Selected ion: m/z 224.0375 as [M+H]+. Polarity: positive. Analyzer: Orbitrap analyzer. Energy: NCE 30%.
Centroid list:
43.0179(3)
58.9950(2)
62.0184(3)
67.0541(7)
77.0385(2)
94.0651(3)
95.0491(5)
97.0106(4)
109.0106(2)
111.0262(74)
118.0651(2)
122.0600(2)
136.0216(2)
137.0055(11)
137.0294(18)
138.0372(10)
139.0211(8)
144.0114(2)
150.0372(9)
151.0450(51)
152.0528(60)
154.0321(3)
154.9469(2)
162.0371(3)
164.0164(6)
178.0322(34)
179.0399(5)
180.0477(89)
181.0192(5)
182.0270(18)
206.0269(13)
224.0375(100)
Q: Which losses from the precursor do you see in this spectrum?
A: CO2 (carbon dioxide) to 180.0477; CH2O2 (formic acid (or H2O + CO)) to 178.0322
Q: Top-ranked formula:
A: C10H9NO3S
Q: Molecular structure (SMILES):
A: Cc1nc(-c2cc(C(=O)O)oc2C)cs1
